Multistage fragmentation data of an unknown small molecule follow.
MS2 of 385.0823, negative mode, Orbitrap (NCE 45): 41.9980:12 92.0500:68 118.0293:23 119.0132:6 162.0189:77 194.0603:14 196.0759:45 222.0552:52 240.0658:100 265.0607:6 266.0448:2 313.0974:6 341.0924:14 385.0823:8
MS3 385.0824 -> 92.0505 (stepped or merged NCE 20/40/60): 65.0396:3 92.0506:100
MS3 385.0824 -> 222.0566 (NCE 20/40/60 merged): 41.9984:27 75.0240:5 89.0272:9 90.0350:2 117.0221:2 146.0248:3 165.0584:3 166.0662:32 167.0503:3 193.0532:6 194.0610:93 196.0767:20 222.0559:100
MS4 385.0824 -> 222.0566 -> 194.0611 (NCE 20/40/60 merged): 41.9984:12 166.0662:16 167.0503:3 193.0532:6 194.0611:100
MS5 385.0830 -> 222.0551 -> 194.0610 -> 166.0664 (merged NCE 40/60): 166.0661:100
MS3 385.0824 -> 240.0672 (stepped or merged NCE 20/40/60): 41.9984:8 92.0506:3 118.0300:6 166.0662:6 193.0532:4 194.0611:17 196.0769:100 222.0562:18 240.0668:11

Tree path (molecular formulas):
C22H13N2O5- -(C16H7NO5)-> C6H6N-
C22H13N2O5- -(C8H5NO3)-> C14H8NO2- -(CO)-> C13H8NO- -(CO)-> C12H8N-
C22H13N2O5- -(C8H3NO2)-> C14H10NO3-
{"adduct": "[M-H]-", "formula": "C22H14N2O5", "name": "3-{[(1,3-dioxo-2-phenyl-2,3-dihydro-1H-isoindol-5-yl)carbonyl]amino}benzoic acid", "smiles": "O=C(O)c1cccc(NC(=O)c2ccc3c(c2)C(=O)N(c2ccccc2)C3=O)c1"}
